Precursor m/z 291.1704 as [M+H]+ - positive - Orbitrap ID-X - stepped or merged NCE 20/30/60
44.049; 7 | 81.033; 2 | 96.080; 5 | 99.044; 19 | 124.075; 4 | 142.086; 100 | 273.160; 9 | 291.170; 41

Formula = C16H22N2O3
Fragments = 273.160 C16H21N2O2+; 142.086 C7H12NO2+; 124.075 C7H10NO+; 99.044 C5H7O2+; 96.080 C6H10N+; 44.049 C2H6N+
Rdbe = 7
Groups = carboxylic acid, amide, tertiary amine, benzene ring, piperidine
Smiles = Cc1ccc(NC(=O)CN2CCC(C(=O)O)CC2)c(C)c1
